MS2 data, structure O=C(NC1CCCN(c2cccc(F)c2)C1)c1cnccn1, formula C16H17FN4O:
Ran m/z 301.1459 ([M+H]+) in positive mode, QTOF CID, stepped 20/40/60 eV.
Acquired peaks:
```text
(95.030 12%) = C6H4F+
(109.046 3%) = C7H6F+
(122.041 16%) = C7H5FN+
(124.057 7%) = C7H7FN+
(135.049 3%) = C8H6FN+
(136.056 10%) = C8H7FN+
(148.057 8%) = C9H7FN+
(150.072 16%) = C9H9FN+
(176.088 11%) = C11H11FN+
(178.103 100%) = C11H13FN+
(190.098 4%) = C10H12N3O+
(301.147 40%) = C16H18FN4O+
```
Collision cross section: 175.4
